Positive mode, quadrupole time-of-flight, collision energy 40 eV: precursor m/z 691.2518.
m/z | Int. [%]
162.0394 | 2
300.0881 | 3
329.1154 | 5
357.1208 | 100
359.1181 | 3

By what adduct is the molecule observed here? [2M+Na]+. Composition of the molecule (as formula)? C15H19ClN6O. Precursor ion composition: C30H38Cl2N12NaO2+. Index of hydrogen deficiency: 9. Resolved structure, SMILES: c1cc(Cl)cc(C2CCN(C(=O)NCc3nnn(C)n3)CC2)c1.
